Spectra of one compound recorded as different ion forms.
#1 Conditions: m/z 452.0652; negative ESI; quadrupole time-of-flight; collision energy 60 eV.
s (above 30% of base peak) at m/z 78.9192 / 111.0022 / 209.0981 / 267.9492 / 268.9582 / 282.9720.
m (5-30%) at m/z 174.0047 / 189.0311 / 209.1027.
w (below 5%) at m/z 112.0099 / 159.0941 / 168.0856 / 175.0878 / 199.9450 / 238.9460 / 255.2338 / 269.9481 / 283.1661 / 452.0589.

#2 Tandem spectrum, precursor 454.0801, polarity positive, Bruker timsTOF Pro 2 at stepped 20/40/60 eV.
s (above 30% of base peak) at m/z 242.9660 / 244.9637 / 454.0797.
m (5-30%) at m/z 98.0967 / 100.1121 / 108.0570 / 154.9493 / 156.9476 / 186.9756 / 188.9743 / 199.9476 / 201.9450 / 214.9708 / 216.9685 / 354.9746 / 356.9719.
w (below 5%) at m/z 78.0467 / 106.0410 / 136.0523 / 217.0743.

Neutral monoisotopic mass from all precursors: 453.0725 from 452.0652 as [M-H]-; 453.0728 from 454.0801 as [M+H]+.
formula	C19H24BrN3O3S
fragments	from the [M+H]+ precursor, 354.9746 C13H12BrN2O3S+; 242.9660 C9H8BrO3+; 214.9708 C8H8BrO2+; 186.9756 C7H8BrO+; 100.1121 C6H14N+
smiles	COc1cc(C(=O)Nc2nc(CN3CCCC(C)C3)cs2)cc(OC)c1Br
